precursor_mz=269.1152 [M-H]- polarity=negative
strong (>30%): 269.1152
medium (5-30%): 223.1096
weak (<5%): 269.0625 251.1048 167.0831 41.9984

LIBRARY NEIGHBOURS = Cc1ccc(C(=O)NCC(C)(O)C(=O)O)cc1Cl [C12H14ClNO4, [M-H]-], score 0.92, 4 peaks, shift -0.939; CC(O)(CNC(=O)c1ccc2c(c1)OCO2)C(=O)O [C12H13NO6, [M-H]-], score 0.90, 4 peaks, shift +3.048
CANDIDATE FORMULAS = C15H17F3O (-2.5 ppm), C8H14F4N6 (+3.2 ppm), C12H18N2O5 (+3.3 ppm), C11H23ClO5 (-3.4 ppm); 13 CHNOPSFCl formulas within 5 ppm
FORMULA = C12H18N2O5
PRECURSOR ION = C12H17N2O5-
NEUTRAL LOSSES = CH2O2 (formic acid (or H2O + CO)) to 223.1096
RDBE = 5
SMILES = Cc1noc(C(C)C)c1C(=O)NCC(C)(O)C(=O)O
INSTRUMENT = Orbitrap ID-X
COLLISION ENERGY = 20% (normalized)
